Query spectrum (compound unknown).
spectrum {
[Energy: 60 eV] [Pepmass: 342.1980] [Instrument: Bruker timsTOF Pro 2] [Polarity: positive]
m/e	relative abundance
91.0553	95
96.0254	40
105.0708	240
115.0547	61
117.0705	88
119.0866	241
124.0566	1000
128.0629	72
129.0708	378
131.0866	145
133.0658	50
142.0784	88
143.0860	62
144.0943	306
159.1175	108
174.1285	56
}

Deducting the [M+H]+ adduct from the precursor gives 342.1980 - 1.0073 = 341.1907 Da.
30 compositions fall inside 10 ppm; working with C20H24FN3O (+1.1 ppm; RDBE 10).
Subformula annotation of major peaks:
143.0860 C11H11+, loss of C9H14FN3O
124.0566 C7H7FN+, loss of C13H18N2O
115.0547 C9H7+, loss of C11H18FN3O
96.0254 C5H3FN+, loss of C15H22N2O
Here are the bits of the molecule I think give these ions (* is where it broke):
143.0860 *CCC(*)c1c(C)cccc1C
124.0566 *C(C)c1ncccc1F
115.0547 *C(*)c1c(C)cccc1C
96.0254 *c1ncccc1F
So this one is 2-(2,6-dimethylphenyl)-N-[(1S)-1-(3-fluoropyridin-2-yl)ethyl]pyrrolidine-1-carboxamide, C20H24FN3O, with SMILES Cc1cccc(C)c1C1CCCN1C(=O)NC(C)c1ncccc1F.
